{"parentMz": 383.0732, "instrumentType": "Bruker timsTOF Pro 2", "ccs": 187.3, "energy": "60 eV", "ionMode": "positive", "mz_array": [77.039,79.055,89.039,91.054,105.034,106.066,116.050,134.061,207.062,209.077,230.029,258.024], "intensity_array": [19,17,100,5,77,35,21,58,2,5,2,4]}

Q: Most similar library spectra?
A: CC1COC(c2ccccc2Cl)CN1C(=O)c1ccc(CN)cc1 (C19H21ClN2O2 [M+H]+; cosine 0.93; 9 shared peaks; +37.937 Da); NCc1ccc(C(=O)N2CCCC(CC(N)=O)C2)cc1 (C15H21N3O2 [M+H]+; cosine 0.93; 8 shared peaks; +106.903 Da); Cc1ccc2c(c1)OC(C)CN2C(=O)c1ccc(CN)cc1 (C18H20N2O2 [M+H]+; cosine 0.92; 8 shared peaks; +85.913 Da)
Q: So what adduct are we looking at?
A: [M+H]+
Q: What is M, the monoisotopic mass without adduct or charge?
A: 382.0651
Q: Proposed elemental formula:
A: C18H17Cl2FN2O2
Q: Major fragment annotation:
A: 134.061 C8H8NO+, 116.050 C8H6N+, 106.066 C7H8N+, 91.054 C7H7+, 89.039 C7H5+, 79.055 C6H7+
Q: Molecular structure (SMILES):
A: NCc1ccc(C(=O)N2CCOC(c3cc(F)c(Cl)cc3Cl)C2)cc1
